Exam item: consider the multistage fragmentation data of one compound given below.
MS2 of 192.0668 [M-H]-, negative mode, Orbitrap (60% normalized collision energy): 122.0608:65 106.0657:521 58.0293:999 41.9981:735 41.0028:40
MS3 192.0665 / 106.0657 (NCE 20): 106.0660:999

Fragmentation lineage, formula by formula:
C10H10NO3-, minus C3H2O3 gives C7H8N-
Question: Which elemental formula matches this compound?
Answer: C10H11NO3
Question: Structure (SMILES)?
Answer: O=C(C)Nc1ccc(C)c(C(=O)O)c1
Question: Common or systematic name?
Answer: 5-acetamido-2-methylbenzoic acid
